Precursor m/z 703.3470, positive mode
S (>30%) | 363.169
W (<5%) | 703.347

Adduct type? [2M+Na]+. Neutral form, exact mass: 340.1787. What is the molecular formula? C20H24N2O3. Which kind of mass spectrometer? Bruker timsTOF Pro 2. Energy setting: 20/40/60 eV combined. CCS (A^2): 264.9.
